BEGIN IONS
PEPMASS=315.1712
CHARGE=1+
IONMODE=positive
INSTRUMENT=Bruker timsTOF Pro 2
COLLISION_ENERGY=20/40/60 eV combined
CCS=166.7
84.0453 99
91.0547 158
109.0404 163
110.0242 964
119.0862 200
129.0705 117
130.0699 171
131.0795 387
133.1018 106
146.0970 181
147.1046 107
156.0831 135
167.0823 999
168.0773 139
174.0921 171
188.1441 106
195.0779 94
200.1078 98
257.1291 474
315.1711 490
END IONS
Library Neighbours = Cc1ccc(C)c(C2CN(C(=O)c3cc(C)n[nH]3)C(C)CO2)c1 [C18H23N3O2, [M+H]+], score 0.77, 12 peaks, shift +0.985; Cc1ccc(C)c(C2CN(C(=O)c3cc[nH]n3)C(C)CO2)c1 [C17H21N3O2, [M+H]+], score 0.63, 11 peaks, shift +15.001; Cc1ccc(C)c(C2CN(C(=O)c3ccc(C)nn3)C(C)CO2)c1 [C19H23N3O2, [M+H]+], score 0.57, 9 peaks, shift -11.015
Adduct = [M+H]+
Formula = C18H22N2O3
Fragments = 257.1291 C15H17N2O2+; 167.0823 C8H11N2O2+; 146.0970 C10H12N+; 119.0862 C9H11+; 110.0242 C5H4NO2+
Diagnostic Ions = 91.0547 = benzyl/tropylium
Rdbe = 9
Smiles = Cc1ccc(C)c(C2CN(C(=O)c3cc(C)on3)C(C)CO2)c1
Name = 2-(2,5-dimethylphenyl)-5-methyl-4-(5-methyl-1,2-oxazole-3-carbonyl)morpholine
